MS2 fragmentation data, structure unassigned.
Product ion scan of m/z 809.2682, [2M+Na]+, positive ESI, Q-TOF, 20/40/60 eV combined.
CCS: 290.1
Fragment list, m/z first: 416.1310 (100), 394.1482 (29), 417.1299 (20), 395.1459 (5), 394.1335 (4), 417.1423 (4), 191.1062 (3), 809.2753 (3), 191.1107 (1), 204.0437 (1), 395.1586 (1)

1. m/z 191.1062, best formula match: C12H15O2+
2. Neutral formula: C18H18F3N5O2
3. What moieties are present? benzene ring; trifluoromethyl
4. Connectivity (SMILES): CC(C)C(Nc1ccc2nnc(C(F)(F)F)n2n1)c1ccc2c(c1)OCCO2
